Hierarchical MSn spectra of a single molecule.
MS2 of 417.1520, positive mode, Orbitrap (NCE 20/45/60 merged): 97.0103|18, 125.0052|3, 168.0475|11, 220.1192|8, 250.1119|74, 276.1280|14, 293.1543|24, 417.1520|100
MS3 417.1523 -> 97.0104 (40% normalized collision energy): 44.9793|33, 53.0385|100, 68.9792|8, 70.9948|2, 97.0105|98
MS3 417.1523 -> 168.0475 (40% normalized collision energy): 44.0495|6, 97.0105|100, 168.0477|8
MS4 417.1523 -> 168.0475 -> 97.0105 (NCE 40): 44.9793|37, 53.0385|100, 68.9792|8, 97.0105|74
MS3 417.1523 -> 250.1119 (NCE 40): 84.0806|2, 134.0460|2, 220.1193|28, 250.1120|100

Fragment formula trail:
C19H25N6OS2+ -(C14H20N6OS)-> C5H5S+
C19H25N6OS2+ -(C11H15N5S)-> C8H10NOS+ -(C3H5NO)-> C5H5S+
C19H25N6OS2+ -(C8H9NOS)-> C11H16N5S+
1. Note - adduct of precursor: [M+H]+
2. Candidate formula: C19H24N6OS2
3. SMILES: CSc1nc(N2CCCCC2)c2cnn(CCNC(=O)Cc3cccs3)c2n1
